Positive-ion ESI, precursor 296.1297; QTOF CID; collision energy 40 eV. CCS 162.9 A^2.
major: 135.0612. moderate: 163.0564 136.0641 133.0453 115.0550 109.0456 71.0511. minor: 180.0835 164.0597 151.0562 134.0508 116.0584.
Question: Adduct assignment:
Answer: [M+H]+
Question: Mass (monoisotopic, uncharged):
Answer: 295.1220
Question: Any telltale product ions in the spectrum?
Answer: 109.0456 = fluorobenzyl
Question: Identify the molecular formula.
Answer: C15H18FNO4
Question: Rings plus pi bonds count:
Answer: 7
Question: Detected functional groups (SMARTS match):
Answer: carboxylic acid, amide, benzene ring, aryl fluoride
Question: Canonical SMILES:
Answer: O=C(O)C(CNC(=O)C1CCCO1)Cc1cccc(F)c1
Question: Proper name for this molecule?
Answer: 2-[(3-fluorophenyl)methyl]-3-[(oxolan-2-yl)formamido]propanoic acid
